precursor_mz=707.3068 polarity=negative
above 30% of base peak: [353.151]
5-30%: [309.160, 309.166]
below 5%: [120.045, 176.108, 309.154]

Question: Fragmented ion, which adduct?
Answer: [2M-H]-
Question: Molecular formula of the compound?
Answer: C20H22N2O4
Question: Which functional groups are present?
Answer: carboxylic acid, amide, tertiary amine, benzene ring, morpholine
Question: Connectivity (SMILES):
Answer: O=C(O)c1cccc(C(=O)NCC(c2ccccc2)N2CCOCC2)c1
Question: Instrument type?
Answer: Bruker timsTOF Pro 2
Question: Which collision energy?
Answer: 20/40/60 eV combined
Question: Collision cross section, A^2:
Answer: 269.6
